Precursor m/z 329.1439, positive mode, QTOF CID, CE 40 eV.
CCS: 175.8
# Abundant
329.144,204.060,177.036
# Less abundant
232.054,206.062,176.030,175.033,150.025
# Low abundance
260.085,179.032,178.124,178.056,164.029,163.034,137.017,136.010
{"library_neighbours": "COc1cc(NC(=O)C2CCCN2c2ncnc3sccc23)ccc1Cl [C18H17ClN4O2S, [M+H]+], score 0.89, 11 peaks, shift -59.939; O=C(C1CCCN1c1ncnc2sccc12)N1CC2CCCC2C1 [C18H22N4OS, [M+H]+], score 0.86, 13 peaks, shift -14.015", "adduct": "[M+H]+", "neutral_mass": "328.1358", "formula": "C17H20N4OS", "smiles": "C1CCC(C(=O)N2CC3CCC2C3)N1c1ncnc2sccc12", "name": "2-(1-{thieno[2,3-d]pyrimidin-4-yl}pyrrolidine-2-carbonyl)-2-azabicyclo[2.2.1]heptane"}
